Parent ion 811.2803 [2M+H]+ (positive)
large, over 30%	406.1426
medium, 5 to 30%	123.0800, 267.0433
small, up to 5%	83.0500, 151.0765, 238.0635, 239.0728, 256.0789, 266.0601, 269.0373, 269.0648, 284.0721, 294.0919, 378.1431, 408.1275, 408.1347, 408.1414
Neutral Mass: 405.1358
Formula: C19H23N3O5S
Rdbe: 10
Groups: amide, lactam, sulfonamide, benzene ring, piperazine, alkyne
Smiles: C#CC(NC(=O)c1cccc(S(=O)(=O)N2CCNC(=O)C2)c1)C1CCOCC1
Instrument: Bruker timsTOF Pro 2
Collision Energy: stepped 20/40/60 eV
Ccs: 277.2
